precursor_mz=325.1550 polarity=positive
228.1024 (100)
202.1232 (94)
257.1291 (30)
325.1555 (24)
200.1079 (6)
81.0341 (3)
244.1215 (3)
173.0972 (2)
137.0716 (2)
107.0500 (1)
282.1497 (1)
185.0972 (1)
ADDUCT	[M+H]+
FORMULA	C19H20N2O3
SMILES	c1cccc2c1OC1(C=C2)CCCN(C(=O)NCc2ccco2)C1
INSTRUMENT	Bruker timsTOF Pro 2
COLLISION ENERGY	20 eV
CCS	169.8
